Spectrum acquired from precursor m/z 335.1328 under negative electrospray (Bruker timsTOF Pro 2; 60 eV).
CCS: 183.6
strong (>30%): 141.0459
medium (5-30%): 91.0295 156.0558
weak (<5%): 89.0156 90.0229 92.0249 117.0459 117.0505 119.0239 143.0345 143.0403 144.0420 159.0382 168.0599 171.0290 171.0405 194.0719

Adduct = [M-H]-
Formula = C16H18F2N4O2
Smiles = CCOC1CN(C(=O)Nc2cnn(-c3ccccc3)c2C(F)F)C1
